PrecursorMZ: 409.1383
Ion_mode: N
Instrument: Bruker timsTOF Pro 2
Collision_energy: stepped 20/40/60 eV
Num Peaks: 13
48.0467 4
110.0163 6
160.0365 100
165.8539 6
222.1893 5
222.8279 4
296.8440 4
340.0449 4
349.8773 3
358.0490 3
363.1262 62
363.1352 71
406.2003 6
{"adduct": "[M+HCOO]-", "formula": "C19H19F3N2O2", "precursor_ion": "C20H20F3N2O4-", "neutral_losses": "CH2O2 (formic acid from the adduct) to 363.1352", "smiles": "CC(=O)NC(CC(=O)Nc1ccc(C(F)(F)F)cc1)c1ccc(C)cc1", "name": "3-acetamido-3-(4-methylphenyl)-N-[4-(trifluoromethyl)phenyl]propanamide"}
